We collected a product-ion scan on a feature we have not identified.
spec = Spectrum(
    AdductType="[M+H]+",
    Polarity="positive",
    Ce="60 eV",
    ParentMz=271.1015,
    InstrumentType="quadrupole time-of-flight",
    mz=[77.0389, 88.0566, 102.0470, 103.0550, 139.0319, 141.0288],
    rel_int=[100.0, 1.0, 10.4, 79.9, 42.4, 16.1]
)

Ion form [M+H]+; neutral M computed as 271.1015 - 1.0073 = 270.0942.
Mass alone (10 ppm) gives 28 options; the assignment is C13H16ClFN2O, error +2.6 ppm, RDBE 6.
Product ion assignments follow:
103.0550 C5H8FO+, loss of C8H9ClN2
102.0470 C5H7FO+, loss of C8H10ClN2
77.0389 C6H5+, loss of C7H12ClFN2O; phenyl
This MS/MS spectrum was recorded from Cc1ccc(CN2CC(F)CC2C(N)=O)cc1Cl, which has the formula C13H16ClFN2O.
Some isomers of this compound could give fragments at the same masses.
